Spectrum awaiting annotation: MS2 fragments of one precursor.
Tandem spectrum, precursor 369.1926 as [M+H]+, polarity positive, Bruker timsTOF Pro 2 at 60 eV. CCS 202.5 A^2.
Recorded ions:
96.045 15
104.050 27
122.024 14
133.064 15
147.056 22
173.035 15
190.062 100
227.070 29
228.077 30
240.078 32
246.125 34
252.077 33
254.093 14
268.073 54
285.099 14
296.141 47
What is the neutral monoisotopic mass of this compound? 368.1848. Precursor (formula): C20H25N4O3+. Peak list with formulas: 296.141 C17H18N3O2+, 268.073 C14H10N3O3+, 252.077 C14H10N3O2+, 246.125 C13H16N3O2+, 240.078 C13H10N3O2+, 228.077 C12H10N3O2+, 190.062 C9H8N3O2+, 104.050 C7H6N+. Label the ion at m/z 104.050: C7H6N+. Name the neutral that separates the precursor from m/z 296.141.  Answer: C3H7NO. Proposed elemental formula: C20H24N4O3. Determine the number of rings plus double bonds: 11. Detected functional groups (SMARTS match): amide; aniline nitrogen; benzene ring; piperidine. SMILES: O=C(N)c1ccc(NC(=O)c2coc(C3CCC3)n2)cc1N1CCCCC1. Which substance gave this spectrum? N-[4-carbamoyl-3-(piperidin-1-yl)phenyl]-2-cyclobutyl-1,3-oxazole-4-carboxamide.
